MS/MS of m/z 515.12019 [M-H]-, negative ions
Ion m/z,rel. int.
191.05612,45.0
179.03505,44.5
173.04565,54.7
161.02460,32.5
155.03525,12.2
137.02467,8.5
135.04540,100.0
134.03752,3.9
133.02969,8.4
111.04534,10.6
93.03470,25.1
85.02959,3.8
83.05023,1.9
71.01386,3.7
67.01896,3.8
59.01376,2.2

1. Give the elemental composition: C25H24O12
2. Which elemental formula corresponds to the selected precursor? C25H23O12-
3. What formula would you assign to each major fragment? 191.05612 C7H11O6-, 179.03505 C9H7O4-, 173.04565 C7H9O5-, 161.02460 C9H5O3-, 135.04540 C8H7O2-
4. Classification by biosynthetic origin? Shikimates and Phenylpropanoids > Phenylpropanoids (C6-C3) > Cinnamic acids and derivatives
5. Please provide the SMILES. O=C(C=Cc1ccc(O)c(O)c1)OC1CC(O)(C(=O)O)CC(O)C1OC(=O)C=Cc1ccc(O)c(O)c1
6. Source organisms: Ipomoea batatas, Cynara cardunculus and 37 more
7. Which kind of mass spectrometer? Orbitrap ID-X
8. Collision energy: NCE 60%
